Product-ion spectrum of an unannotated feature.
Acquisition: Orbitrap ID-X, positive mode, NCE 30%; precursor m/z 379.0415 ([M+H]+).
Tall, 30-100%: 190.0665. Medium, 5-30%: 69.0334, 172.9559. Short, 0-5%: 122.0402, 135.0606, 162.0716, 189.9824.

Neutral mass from [M+H]+: 379.0415 - 1.0073 = 378.0342 Da.
Accurate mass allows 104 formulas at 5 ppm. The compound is C18H13Cl2FN2O2 (+1.1 ppm, 12 rings plus double bonds).
Reading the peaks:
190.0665 C11H9FNO+, loss of C7H5Cl2NO
172.9559 C7H3Cl2O+, loss of C11H11FN2O
162.0716 C10H9FN+, loss of C8H5Cl2NO2
Fragment-to-structure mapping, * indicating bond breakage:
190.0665 *CCc1coc(-c2ccc(F)cc2)n1
172.9559 *C(=O)c1cccc(Cl)c1Cl
Answer: C18H13Cl2FN2O2, O=C(NCCc1coc(-c2ccc(F)cc2)n1)c1cccc(Cl)c1Cl
